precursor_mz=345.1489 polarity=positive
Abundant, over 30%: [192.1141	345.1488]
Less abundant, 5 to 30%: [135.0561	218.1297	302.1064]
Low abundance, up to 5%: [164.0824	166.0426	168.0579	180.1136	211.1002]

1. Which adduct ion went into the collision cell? [M+H]+
2. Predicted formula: C18H21ClN4O
3. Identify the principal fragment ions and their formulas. 302.1064 C16H17ClN3O+; 218.1297 C12H16N3O+; 135.0561 C7H7N2O+
4. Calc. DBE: 10
5. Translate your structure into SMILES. O=C(c1n[nH]c2c1CCC2)N1CCCN(c2ccccc2Cl)CC1
6. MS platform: Bruker timsTOF Pro 2
7. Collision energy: 20 eV
8. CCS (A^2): 177.1
